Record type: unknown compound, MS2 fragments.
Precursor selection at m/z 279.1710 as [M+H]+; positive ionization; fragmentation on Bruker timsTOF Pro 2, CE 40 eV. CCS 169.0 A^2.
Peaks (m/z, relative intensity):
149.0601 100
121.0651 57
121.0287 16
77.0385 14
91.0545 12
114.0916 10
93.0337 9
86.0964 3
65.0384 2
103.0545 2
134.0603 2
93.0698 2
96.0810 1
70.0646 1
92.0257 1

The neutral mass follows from [M+H]+ as 279.1710 - 1.0073 = 278.1637 Da.
Note: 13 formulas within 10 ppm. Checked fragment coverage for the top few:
C15H22N2O3 +2.4 ppm, 100%
C10H23ClN6O +5.5 ppm, 49%
C8H19FN8O2 +8.0 ppm, 51%
Formula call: C15H22N2O3 | +2.4 ppm | RDBE 6
Interpretation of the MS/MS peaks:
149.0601 C9H9O2+, loss of C6H14N2O
121.0651 C8H9O+, loss of C7H14N2O2
121.0287 C7H5O2+, loss of C8H18N2O
91.0545 C7H7+, loss of C8H16N2O3
77.0385 C6H5+, loss of C9H18N2O3; phenyl
Final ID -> CCOc1cccc(C(=O)NCC2CN(C)CCO2)c1 | C15H22N2O3
